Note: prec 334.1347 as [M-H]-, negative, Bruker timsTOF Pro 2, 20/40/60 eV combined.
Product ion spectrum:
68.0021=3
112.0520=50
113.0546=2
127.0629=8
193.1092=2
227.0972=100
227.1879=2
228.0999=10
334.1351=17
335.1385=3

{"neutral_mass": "335.1416", "precursor_ion": "C15H20N5O2S-", "formula": "C15H21N5O2S", "groups": "amide", "smiles": "Cc1c[nH]cc1C(=O)N(C)CC(=O)Nc1nnc(CC(C)C)s1"}
